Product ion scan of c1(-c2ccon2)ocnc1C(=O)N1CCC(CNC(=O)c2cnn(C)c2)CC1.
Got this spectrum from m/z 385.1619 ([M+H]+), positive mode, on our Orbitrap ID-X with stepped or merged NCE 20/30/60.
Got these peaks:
strong (>30%): 109.0392
medium (5-30%): 79.0287 303.1088 385.1614
weak (<5%): 52.0180 83.0600 260.1028
